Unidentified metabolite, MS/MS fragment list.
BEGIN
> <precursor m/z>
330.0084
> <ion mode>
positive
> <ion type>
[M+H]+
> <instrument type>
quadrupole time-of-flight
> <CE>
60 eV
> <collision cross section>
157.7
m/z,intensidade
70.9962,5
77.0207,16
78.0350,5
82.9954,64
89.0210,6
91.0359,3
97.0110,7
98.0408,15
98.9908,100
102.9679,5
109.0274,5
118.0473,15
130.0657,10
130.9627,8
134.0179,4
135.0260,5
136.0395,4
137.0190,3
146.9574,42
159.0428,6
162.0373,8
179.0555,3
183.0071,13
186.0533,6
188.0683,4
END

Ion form [M+H]+; neutral M computed as 330.0084 - 1.0073 = 329.0011.
10 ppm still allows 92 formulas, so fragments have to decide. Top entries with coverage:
C9H8F4N3O2PS +0.1 ppm, 100%
C10H10F3NO4S2 +2.4 ppm, 100%
C9H7ClF3N3O5 -4.6 ppm, 99%
C11H9ClF4NO2P +4.8 ppm, 99%
Tied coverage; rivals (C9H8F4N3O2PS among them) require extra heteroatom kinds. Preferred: C10H10F3NO4S2, +2.4 ppm, RDBE 5.
So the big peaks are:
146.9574 C4H3O2S2+, loss of C6H8F3NO2
134.0179 C5H4F2O2+, loss of C5H7FNO2S2
118.0473 C5H6F2N+, loss of C5H5FO4S2
91.0359 C4H5F2+, loss of C6H6FNO4S2
89.0210 C4H3F2+, loss of C6H8FNO4S2
82.9954 C4H3S+, loss of C6H8F3NO4S
77.0207 C3H3F2+, loss of C7H8FNO4S2
Note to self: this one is FC(F)(F)C1(C(=O)O)CCN(S(=O)(=O)c2cccs2)C1, C10H10F3NO4S2.
